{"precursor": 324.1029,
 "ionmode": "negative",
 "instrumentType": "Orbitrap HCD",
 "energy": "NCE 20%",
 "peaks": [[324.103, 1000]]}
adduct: [M-H]-
formula: C22H15NO2
